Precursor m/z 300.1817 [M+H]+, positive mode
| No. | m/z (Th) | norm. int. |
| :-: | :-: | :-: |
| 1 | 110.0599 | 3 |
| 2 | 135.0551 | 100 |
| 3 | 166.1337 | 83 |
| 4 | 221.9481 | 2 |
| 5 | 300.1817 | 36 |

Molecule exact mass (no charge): 299.1746. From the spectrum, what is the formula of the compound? C16H21N5O. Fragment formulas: 166.1337 C9H16N3+; 135.0551 C7H7N2O+. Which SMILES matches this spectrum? Cc1cc(NC(=O)N2CCC(Cc3cnn(C)c3)C2)ccn1. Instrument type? Orbitrap ID-X. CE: NCE 20%.
